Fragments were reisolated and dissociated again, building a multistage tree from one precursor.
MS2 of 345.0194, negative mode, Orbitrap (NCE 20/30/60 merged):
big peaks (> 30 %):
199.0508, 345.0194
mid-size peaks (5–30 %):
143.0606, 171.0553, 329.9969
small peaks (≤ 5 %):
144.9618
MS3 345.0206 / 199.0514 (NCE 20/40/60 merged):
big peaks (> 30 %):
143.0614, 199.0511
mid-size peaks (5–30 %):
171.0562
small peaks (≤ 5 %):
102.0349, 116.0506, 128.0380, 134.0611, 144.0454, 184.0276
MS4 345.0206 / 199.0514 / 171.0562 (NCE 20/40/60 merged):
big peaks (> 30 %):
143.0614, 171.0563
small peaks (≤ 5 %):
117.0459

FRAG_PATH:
C17H11Cl2N2O2-, minus C6H4Cl2 gives C11H7N2O2-, minus CO gives C10H7N2O-
Q: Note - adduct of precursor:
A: [M-H]-
Q: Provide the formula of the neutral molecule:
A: C17H12Cl2N2O2
Q: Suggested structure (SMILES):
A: Cc1nc2ccccc2nc1OCC(=O)c1ccc(Cl)c(Cl)c1
